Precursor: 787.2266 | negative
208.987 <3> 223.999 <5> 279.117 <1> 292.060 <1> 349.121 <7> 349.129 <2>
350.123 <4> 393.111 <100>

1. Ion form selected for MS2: [2M-H]-
2. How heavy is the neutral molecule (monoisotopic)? 394.1174
3. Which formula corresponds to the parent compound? C16H21F3N2O4S
4. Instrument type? Bruker timsTOF Pro 2
5. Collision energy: 20/40/60 eV combined
6. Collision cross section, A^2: 252.9
